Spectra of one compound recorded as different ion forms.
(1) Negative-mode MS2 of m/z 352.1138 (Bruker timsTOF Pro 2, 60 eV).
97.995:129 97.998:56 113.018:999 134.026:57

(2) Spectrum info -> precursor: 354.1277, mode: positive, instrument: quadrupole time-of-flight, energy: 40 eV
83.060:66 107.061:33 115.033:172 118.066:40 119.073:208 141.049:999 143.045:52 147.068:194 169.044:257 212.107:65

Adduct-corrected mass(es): 353.1211 from 352.1138 as [M-H]-, 353.1204 from 354.1277 as [M+H]+.
MolecularFormula: C19H19N3O2S. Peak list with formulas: from the [M-H]- precursor, 134.026 C7H4NO2-; 113.018 C4H5N2S-; 97.995 C3H2N2S-. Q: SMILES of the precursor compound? n1(C)ccnc1SC(C)C(=O)Nc1ccc(Oc2ccccc2)cc1.
